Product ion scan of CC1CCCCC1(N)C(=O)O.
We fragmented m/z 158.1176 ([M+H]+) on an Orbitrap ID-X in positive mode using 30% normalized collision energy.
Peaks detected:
[44.049, 3] C2H6N+ / [67.054, 3] C5H7+ / [80.024, 36] / [86.003, 2] / [95.085, 34] C7H11+ / [112.112, 100] C7H14N+
